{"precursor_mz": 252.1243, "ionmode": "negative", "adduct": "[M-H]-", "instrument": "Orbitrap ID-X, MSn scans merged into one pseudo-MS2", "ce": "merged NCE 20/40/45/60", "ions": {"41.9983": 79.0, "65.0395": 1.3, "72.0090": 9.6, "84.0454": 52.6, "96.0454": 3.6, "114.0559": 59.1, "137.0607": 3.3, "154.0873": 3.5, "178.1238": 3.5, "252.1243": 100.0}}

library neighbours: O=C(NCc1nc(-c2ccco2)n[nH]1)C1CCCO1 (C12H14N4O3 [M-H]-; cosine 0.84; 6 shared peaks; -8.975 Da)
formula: C13H19NO4
diagnostic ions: 41.9983 = cyanate
smiles: O=C(NC1C2CCC(C2)C1C(=O)O)C1CCCO1
